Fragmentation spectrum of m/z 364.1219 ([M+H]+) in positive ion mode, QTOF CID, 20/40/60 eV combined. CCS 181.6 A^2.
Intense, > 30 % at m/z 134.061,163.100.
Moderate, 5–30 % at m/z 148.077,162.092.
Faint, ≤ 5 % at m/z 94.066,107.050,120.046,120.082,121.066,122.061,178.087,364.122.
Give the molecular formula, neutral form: C18H21NO5S
Predicted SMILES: COc1ccc(OC)c(S(=O)(=O)N2CC(C)Oc3cc(C)ccc32)c1
Title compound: 4-(2,5-dimethoxybenzenesulfonyl)-2,7-dimethyl-3,4-dihydro-2H-1,4-benzoxazine
